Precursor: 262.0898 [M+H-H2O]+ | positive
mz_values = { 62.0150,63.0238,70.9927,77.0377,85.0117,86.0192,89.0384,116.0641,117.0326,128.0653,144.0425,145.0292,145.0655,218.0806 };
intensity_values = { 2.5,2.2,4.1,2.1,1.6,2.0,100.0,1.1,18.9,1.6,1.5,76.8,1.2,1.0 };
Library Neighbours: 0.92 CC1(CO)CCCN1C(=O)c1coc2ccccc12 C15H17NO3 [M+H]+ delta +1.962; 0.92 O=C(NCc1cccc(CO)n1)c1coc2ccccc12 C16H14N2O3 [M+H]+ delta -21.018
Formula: C14H17NO3S
Smiles: CSCC(CCO)NC(=O)c1coc2ccccc12
Instrument: Bruker timsTOF Pro 2
Collision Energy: 60 eV
Ccs: 155.3
